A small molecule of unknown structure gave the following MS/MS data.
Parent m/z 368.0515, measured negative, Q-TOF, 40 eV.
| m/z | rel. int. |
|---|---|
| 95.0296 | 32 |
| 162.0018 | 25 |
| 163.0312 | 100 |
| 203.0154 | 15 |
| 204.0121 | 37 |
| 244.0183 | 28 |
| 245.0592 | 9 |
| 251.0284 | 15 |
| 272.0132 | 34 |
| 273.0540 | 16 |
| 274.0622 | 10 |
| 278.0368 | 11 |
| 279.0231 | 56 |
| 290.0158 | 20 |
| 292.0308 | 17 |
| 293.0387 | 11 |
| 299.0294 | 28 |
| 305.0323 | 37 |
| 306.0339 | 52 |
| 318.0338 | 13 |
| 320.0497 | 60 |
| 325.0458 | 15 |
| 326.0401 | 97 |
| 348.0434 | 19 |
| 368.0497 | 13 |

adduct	[M-H]-
neutral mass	369.0583
precursor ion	C18H11FN3O3S-
fragments	348.0434 C18H10N3O3S-; 326.0401 C16H9FN3O2S-; 320.0497 C17H10N3O2S-; 306.0339 C16H8N3O2S-; 290.0158 C16H5FN3S-; 272.0132 C12H6N3O3S-; 244.0183 C11H6N3O2S-; 95.0296 C6H4F-
neutral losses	FH (hydrogen fluoride) to 348.0434
formula	C18H12FN3O3S
rdbe	14
groups	amide, lactam, benzene ring, thiazole, aryl fluoride
smiles	O=C1COc2ccc(-c3csc(NC(=O)c4ccccc4F)n3)cc2N1
